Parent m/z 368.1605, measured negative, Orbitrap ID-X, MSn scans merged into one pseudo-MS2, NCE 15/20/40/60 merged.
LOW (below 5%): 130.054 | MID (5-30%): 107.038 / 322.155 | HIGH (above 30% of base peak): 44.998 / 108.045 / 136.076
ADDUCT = [M+HCOO]-
NEUTRAL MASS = 323.1634
CANDIDATE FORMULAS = C11H25N5O4S (-1.3 ppm), C16H25ClF3N (-1.4 ppm), C11H22F5N3O2 (-2.8 ppm), C19H21N3O2 (-3.3 ppm), C10H23FN7O2P (-3.7 ppm); 15 CHNOPSFCl formulas within 5 ppm
FORMULA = C19H21N3O2
PRECURSOR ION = C20H22N3O4-
FRAGMENTS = 322.155 C19H20N3O2-, 136.076 C8H10NO-, 130.054 C8H6N2-, 108.045 C6H6NO-, 107.038 C6H5NO-
SMILES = CCOc1ccccc1NC(=O)Nc1cn(CC)c2ccccc12
